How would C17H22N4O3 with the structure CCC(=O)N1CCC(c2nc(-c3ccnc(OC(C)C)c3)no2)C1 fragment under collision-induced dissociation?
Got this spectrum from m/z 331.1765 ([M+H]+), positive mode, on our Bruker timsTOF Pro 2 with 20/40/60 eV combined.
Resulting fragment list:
low abundance (0-5%):
70.066 [C4H8N+] / 118.041 [C6H4N3+] / 119.025 [C6H3N2O+] / 176.083 [C9H10N3O+] / 177.064 [C9H9N2O2+] / 190.062 [C9H8N3O2+]
less abundant (5-30%):
98.061 [C5H8NO+] / 136.051 [C6H6N3O+] / 137.038 / 204.077 [C10H10N3O2+]
abundant (30-100%):
233.104 [C11H13N4O2+] / 289.130 [C14H17N4O3+]
CCS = 178.7
